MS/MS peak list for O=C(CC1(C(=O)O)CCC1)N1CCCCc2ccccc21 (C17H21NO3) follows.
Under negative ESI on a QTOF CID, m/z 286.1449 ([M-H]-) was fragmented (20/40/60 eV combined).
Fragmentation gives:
m/z  rel_int  annotation
139.0401  100  C7H7O3-
286.1452  86  C17H20NO3-
146.0977  80  C10H12N-
111.0090  71  C5H3O3-
95.0500  26  C6H7O-
144.0818  17  C10H10N-
116.0502  11  C8H6N-
142.0664  5  C10H8N-
129.0582  3  C9H7N-
